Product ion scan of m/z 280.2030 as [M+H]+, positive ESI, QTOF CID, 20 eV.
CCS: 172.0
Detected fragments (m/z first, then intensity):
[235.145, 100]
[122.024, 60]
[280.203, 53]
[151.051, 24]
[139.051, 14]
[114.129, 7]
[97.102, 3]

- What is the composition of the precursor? C15H26N3O2+
- Formula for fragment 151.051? C7H7N2O2+
- Formula: C15H25N3O2
- What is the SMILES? CCC(CC)C(CNC(=O)c1ccc(O)nc1)N(C)C
- What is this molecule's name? N-[2-(dimethylamino)-3-ethylpentyl]-6-hydroxypyridine-3-carboxamide
